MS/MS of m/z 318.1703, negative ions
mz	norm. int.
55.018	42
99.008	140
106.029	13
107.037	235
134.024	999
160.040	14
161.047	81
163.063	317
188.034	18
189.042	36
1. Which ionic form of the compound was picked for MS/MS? [M-H]-
2. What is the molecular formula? C18H25NO4
3. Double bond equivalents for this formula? 7
4. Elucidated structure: O=C(O)CCC(=O)Nc1ccc(OCCC2CCCCC2)cc1
5. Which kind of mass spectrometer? Orbitrap ID-X
6. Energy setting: NCE 60%
